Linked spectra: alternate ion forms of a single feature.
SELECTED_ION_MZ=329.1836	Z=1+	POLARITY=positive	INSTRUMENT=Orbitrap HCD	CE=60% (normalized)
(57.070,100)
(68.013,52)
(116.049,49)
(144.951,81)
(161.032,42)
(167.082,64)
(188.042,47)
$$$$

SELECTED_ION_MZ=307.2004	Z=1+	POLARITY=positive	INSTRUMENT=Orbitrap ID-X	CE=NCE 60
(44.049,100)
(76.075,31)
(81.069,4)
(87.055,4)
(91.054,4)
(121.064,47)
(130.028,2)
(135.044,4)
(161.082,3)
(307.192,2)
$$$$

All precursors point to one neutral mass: 306.1944 from 329.1836 as [M+Na]+; 306.1931 from 307.2004 as [M+H]+.
formula	C17H26N2O3
fragments	from the [M+Na]+ precursor, 68.013 C3H2NO+, 57.070 C4H9+
smiles	COCCNC(=O)NCC1(c2ccc(OC)cc2)CCCC1
